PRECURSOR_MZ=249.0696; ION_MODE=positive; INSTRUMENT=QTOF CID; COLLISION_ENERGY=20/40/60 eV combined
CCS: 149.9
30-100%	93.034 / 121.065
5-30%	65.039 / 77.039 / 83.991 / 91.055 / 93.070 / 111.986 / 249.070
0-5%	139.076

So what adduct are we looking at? [M+H-CH3OH]+
The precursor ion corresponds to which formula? C12H13N2O2S+
Which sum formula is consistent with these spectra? C13H16N2O3S
Number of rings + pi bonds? 7
Structure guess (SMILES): COC(=O)C1C2CCC(C2)C1NC(=O)c1cscn1
